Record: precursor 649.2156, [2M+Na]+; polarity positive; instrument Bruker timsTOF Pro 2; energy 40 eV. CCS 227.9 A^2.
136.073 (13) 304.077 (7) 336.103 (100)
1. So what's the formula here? C15H17F2NO4
2. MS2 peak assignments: 136.073 C6H11NNaO+
3. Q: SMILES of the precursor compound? COCC1(C(=O)O)CCCN1C(=O)Cc1c(F)cccc1F
